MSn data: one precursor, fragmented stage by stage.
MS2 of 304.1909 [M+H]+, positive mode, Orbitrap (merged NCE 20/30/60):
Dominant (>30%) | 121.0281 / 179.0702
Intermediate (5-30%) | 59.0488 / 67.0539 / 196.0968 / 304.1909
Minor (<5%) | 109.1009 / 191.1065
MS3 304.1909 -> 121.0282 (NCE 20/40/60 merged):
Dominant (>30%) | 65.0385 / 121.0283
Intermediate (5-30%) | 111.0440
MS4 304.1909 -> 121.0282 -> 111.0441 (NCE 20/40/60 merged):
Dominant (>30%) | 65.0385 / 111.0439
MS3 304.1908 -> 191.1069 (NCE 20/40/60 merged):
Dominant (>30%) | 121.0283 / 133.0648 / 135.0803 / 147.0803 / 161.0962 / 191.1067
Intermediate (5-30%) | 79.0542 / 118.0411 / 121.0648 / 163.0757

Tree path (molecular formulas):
C18H26NO3+ -(C11H21NO)-> C7H5O2+
Molecular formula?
C18H25NO3
Tentative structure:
O(CCOC)c1ccc(C(=O)NCCC2=CCCCC2)cc1
